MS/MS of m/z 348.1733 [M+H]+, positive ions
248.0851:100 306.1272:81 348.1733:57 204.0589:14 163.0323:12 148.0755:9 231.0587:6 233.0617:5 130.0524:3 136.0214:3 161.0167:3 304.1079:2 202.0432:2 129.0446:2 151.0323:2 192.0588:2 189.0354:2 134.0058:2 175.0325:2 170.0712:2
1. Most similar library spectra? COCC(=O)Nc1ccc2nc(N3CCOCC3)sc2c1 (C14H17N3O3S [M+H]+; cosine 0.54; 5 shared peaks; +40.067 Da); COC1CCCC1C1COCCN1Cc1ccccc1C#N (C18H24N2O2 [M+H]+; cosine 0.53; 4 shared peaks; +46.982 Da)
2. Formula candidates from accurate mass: C15H23F2N3O4 (+1.0 ppm), C18H25N3O2S (-2.1 ppm), C18H22FN3O3 (+4.3 ppm); 28 CHNOPSFCl formulas within 5 ppm
3. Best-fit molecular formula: C18H25N3O2S
4. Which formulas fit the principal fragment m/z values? 306.1272 C15H20N3O2S+, 248.0851 C12H14N3OS+, 204.0589 C10H10N3S+
5. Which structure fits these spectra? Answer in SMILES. CC(C)Sc1nc(N2CCOCC2)c2c(c1C#N)CC(C)(C)OC2
6. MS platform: Orbitrap ID-X, MSn scans merged into one pseudo-MS2
7. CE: stepped or merged NCE 20/30/40/60
